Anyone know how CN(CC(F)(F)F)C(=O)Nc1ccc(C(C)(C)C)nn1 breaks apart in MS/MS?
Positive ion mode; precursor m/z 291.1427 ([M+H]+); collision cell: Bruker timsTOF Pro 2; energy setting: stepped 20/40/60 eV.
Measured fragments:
mz,intensity
90.035,183
122.036,29
135.043,34
140.032,101
148.051,74
162.067,38
163.074,137
178.098,999
291.143,503
